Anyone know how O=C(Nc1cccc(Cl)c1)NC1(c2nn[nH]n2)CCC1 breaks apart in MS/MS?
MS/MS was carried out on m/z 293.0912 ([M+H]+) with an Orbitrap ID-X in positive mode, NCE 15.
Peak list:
Ion at 67.0539, int. 31
Ion at 70.0648, int. 92
Ion at 95.0600, int. 96
Ion at 123.0661, int. 135
Ion at 128.0257, int. 382
Ion at 140.0926, int. 999
Ion at 166.0720, int. 104
Ion at 293.0913, int. 36
